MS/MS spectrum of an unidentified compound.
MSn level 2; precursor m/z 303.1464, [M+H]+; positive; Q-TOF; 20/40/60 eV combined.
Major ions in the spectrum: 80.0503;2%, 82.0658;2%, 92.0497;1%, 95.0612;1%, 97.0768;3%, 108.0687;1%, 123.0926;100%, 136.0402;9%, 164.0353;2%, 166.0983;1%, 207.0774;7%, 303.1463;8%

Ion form [M+H]+; neutral M computed as 303.1464 - 1.0073 = 302.1391.
32 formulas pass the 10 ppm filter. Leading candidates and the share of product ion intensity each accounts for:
C12H19FN4O4 +0.3 ppm, 100%
C15H18N4O3 +4.1 ppm, 100%
C10H19ClN8O +6.9 ppm, 100%
Coverage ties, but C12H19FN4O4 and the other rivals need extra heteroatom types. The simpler C15H18N4O3 is right (+4.1 ppm; RDBE 9).
Annotated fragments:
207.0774 C10H11N2O3+, loss of C5H8N2
136.0402 C7H6NO2+, loss of C8H13N3O
123.0926 C7H11N2+, loss of C8H8N2O3
97.0768 C5H9N2+, loss of C10H10N2O3
Fragment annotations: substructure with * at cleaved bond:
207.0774 *C(C)NC(=O)c1ccc(C(=O)OC)cn1
136.0402 *c1ccc(C(=O)OC)cn1
123.0926 *C(C)c1cnn(C)c1C
97.0768 *c1cnn(C)c1C
So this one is methyl 6-{[1-(1,5-dimethyl-1H-pyrazol-4-yl)ethyl]carbamoyl}pyridine-3-carboxylate, C15H18N4O3, with SMILES COC(=O)c1ccc(C(=O)NC(C)c2cnn(C)c2C)nc1.
